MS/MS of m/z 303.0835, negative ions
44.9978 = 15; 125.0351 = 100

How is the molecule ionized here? [M+HCOO]-
Elemental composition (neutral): C10H14N2O6
So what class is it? Nucleosides, nucleotides, and analogues > Pyrimidine nucleosides
Resolved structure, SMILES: Cn1c(=O)ccn(C2OC(CO)C(O)C2O)c1=O
Q: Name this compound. 3-Methyluridine
Instrument: Orbitrap ID-X
Energy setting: NCE 20
